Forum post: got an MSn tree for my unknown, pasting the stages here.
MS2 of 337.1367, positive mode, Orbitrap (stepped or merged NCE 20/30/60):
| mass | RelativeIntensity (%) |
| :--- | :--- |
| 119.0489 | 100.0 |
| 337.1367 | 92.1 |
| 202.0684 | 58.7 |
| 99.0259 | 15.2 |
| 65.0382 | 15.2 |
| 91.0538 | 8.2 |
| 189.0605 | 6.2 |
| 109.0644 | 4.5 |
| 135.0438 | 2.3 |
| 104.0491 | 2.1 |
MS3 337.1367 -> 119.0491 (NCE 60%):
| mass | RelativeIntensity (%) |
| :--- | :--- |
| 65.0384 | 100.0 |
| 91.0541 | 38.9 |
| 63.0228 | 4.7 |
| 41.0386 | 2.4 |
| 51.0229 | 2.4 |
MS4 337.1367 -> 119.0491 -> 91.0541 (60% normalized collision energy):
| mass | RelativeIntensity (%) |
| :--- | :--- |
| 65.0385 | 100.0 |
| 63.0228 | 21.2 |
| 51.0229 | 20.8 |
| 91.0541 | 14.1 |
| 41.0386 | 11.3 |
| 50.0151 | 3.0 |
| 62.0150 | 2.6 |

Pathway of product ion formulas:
C20H21N2OS+ -(C12H14N2S)-> C8H7O+ -(CO)-> C7H7+
Which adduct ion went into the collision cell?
[M+H]+
Write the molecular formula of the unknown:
C20H20N2OS
Suggested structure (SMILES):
Cc1ccc(C(=O)NCCc2sc(-c3ccccc3)nc2C)cc1
Identify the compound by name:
4-methyl-N-[2-(4-methyl-2-phenyl-1,3-thiazol-5-yl)ethyl]benzamide
